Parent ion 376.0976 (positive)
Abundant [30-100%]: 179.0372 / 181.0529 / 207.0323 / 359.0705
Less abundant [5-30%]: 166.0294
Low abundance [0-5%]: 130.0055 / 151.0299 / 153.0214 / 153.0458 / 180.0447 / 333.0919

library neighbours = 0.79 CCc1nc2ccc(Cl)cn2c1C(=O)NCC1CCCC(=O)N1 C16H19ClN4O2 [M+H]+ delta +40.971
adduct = [M+H]+
formula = C17H15ClFN5O2
fragments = 207.0323 C10H8ClN2O+; 181.0529 C9H10ClN2+; 179.0372 C9H8ClN2+
smiles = CCc1nc2ccc(Cl)cn2c1C(=O)Nc1ccc(F)c(NC(N)=O)c1
instrument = Orbitrap ID-X
collision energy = 45% (normalized)
